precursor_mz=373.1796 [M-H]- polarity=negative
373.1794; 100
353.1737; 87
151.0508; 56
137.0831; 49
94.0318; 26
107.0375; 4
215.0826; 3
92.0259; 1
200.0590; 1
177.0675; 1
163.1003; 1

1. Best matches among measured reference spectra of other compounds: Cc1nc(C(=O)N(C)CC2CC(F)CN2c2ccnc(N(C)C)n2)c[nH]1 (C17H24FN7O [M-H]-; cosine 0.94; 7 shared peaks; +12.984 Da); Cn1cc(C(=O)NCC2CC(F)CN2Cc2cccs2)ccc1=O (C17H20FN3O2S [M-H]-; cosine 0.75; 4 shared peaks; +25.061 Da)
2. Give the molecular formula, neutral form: C18H23FN6O2
3. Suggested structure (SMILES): CN(CC1CC(F)CN1c1ccnc(N(C)C)n1)C(=O)c1ncccc1O
4. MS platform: Bruker timsTOF Pro 2
5. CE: 20/40/60 eV combined
6. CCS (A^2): 192.9
